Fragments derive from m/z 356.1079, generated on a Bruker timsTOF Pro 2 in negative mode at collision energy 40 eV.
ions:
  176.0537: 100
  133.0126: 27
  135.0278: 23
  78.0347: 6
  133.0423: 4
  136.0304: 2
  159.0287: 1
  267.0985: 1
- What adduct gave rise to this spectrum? [M+HCOO]-
- what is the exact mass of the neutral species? 311.1092
- Candidate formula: C17H17N3OS
- RDBE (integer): 11
- Canonical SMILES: CC(NC(=O)NCc1ccncc1)c1csc2ccccc12
